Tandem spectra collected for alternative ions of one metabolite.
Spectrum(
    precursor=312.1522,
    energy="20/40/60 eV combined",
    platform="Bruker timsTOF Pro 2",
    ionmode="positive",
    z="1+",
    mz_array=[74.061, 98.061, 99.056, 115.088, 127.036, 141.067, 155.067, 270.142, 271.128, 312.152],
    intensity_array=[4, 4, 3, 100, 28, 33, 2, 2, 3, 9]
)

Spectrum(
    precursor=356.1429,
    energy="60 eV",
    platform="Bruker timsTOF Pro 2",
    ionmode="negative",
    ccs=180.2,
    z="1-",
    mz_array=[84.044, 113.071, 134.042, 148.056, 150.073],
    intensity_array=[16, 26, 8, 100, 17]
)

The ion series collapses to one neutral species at 311.1449 from 312.1522 as [M+H]+, 311.1447 from 356.1429 as [M+HCOO]-.
Formula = C15H19F2N3O2
Fragments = from the [M+HCOO]- precursor, 148.056 C9H7FN-; 134.042 C8H5FN-; 113.071 C5H9N2O-; 84.044 C4H6NO-
Smiles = CC(=O)NC1CN(C(=O)NCC(C)c2ccc(F)cc2F)C1
